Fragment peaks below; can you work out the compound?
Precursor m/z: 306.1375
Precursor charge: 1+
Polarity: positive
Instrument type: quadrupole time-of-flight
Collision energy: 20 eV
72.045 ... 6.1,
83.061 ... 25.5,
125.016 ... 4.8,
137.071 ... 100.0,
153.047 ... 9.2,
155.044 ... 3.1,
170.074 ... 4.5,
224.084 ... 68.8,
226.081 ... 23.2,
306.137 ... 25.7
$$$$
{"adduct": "[M+H]+", "formula": "C16H20ClN3O", "smiles": "Cc1cnn(CCC(=O)NC(C)Cc2cccc(Cl)c2)c1"}
